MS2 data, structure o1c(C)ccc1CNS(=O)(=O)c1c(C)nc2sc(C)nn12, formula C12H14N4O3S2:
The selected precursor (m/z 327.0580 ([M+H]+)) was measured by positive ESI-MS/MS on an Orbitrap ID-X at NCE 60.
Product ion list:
abundant (>30%): 42.0338 69.0446 83.9901 95.0490 [C6H7O+] 111.0010 128.0276 233.0161 [C6H9N4O2S2+]. less abundant (5-30%): 153.0354 [C6H7N3S+].
